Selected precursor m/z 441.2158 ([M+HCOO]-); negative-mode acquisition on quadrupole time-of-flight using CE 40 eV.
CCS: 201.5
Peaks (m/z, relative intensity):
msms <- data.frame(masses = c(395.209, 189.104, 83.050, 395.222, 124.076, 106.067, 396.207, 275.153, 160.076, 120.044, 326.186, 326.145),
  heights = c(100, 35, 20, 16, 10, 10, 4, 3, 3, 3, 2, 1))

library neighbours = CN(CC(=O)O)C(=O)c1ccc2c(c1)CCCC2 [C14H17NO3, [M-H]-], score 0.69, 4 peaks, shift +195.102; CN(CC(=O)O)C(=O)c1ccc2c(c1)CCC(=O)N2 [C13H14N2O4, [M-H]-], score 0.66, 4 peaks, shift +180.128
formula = C22H28N4O3
groups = amide; tertiary amine; benzene ring; piperazine; pyrrolidine
smiles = Cc1noc(C)c1C(C)C(=O)NCC1CN(C(=O)c2ccccc2)C2CCN1C2
